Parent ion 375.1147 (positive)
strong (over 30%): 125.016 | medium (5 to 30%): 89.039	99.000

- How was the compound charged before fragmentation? [M+H]+
- Neutral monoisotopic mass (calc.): 374.1067
- Candidate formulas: C19H16F2N2O4 (-1.0 ppm), C16H23ClN2O4S (+1.9 ppm), C17H16ClFN6O (+4.3 ppm), C22H18ClF3 (+6.7 ppm), C27H15FO (-8.7 ppm); 138 CHNOPSFCl formulas within 10 ppm
- What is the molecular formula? C16H23ClN2O4S
- What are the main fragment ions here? 125.016 C7H6Cl+, 89.039 C7H5+
- Can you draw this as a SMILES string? CCN(CC(=O)O)C1CCN(S(=O)(=O)c2cccc(Cl)c2C)CC1
- Which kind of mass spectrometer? Bruker timsTOF Pro 2
- Collision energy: 60 eV
- CCS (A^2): 184.2
